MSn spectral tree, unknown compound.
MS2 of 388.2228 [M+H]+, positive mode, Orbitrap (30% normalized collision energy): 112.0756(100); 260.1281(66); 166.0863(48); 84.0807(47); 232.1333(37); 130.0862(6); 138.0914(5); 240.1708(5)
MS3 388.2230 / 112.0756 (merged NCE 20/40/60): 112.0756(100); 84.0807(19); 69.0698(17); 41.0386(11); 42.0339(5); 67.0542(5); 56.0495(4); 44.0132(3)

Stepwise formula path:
C21H30N3O4+, minus C15H20N2O3 gives C6H10NO+
Formula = C21H29N3O4
Smiles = CC1(C)C(=O)NCCN1C(=O)C1CCCN(C(=O)CCOc2ccccc2)C1
